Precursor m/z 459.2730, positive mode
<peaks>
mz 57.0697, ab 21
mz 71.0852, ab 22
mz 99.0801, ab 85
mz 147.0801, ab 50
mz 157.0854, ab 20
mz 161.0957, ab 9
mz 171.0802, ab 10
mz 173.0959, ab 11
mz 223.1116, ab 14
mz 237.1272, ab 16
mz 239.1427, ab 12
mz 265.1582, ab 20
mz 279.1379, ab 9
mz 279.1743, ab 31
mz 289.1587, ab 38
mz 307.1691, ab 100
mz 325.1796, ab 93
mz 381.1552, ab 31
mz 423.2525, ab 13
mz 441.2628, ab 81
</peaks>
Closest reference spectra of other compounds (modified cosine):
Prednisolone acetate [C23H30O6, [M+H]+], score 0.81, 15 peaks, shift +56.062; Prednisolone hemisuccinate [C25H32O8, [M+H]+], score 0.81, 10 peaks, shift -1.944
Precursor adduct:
[M+H]+
Deduce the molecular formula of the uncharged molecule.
C27H38O6
Report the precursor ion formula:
C27H39O6+
Which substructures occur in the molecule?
ester, ketone, alcohol, steroid-type tetracycle
Resolved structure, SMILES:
CC(C)(C)CC(=O)OCC(=O)C1(O)CCC2C3CCC4=CC(=O)C=CC4(C)C3C(O)CC21C
So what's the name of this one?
prednisolone tebutate
Which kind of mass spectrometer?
Orbitrap ID-X
Which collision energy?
15% (normalized)
